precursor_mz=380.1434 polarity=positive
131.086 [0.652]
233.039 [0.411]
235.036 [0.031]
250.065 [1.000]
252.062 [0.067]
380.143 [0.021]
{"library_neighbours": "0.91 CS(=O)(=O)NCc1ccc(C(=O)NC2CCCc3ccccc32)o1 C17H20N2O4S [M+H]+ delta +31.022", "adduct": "[M+H]+", "formula": "C21H21N3O2S", "precursor_ion": "C21H22N3O2S+", "fragments": "131.086 C10H11+", "rdbe": "13", "smiles": "Cc1cc(CSc2ncccc2C(=O)NC2CCCc3ccccc32)no1", "instrument": "Bruker timsTOF Pro 2", "collision_energy": "20 eV", "ccs": "194.1"}
